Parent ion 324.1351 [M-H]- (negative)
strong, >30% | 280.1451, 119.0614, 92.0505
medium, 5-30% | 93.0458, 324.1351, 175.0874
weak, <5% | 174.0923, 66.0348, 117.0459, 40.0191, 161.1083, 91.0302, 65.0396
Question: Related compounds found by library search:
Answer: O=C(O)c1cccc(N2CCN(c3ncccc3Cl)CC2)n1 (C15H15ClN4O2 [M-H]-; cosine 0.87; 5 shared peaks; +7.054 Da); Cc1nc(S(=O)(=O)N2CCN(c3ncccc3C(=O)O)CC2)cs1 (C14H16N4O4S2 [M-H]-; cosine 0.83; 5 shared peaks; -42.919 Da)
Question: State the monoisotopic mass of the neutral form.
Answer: 325.1426
Question: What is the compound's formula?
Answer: C18H19N3O3
Question: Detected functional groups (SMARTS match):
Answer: carboxylic acid; amide; benzene ring; pyridine; piperidine
Question: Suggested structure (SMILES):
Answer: O=C(O)c1cccc(N2CCCC(C(=O)Nc3ccccc3)C2)n1
Question: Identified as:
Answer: 6-[3-(phenylcarbamoyl)piperidin-1-yl]pyridine-2-carboxylic acid
Question: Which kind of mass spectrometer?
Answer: Orbitrap ID-X, MSn scans merged into one pseudo-MS2
Question: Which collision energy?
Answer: merged NCE 20/30/40/60
